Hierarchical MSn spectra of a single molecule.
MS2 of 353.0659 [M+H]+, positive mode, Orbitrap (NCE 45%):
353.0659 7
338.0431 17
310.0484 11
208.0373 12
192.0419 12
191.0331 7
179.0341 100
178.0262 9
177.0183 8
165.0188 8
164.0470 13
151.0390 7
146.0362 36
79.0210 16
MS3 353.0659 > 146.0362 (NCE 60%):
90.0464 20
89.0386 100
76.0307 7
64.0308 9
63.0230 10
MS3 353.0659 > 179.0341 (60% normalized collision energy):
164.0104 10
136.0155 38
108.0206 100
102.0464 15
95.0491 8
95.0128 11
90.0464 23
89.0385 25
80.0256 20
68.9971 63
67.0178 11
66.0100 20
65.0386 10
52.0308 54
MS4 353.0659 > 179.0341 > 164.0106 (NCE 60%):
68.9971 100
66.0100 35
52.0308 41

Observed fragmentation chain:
C19H13O7+ -(C10H7O5)-> C9H6O2+
C19H13O7+ -(C10H6O3)-> C9H7O4+ -(CH3)-> C8H4O4+
FORMULA: C19H12O7
CLASS: Phenylpropanoids and polyketides > Coumarins and derivatives > Hydroxycoumarins
NP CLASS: Shikimates and Phenylpropanoids / Coumarins / Simple coumarins
NAME: Daphnoretin
SMILES: COc1cc2cc(Oc3ccc4ccc(=O)oc4c3)c(=O)oc2cc1O
